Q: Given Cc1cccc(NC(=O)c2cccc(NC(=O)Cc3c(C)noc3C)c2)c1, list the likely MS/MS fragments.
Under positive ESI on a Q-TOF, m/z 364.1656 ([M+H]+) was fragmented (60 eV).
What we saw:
mass	68.051	90.034	91.054	92.050	104.051	106.066	110.061	115.055	117.058	118.029	118.066	132.081	146.024	146.061	158.083	159.092
intensity	0.12	0.16	0.21	0.18	0.07	0.08	1.00	0.09	0.16	0.13	0.22	0.12	0.07	0.14	0.08	0.12
label	C4H6N+	C6H4N+	C7H7+	C6H6N+	C7H6N+	C7H8N+	C6H8NO+	-	C8H7N+	C7H4NO+	C8H8N+	-	C8H4NO2+	C9H8NO+	-	-
CCS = 191.3
